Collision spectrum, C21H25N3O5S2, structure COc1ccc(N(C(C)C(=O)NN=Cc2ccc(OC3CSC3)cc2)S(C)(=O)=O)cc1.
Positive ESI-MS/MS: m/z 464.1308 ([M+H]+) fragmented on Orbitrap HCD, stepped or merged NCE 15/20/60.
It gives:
150.091=999 "C9H12NO+"
385.145=772 "C20H23N3O3S+"
73.010=63 "C3H5S+"
194.063=61 "C10H12NOS+"
464.130=34 "C21H26N3O5S2+"
148.075=24 "C9H10NO+"
135.067=23 "C8H9NO+"
149.084=22 "C9H11NO+"
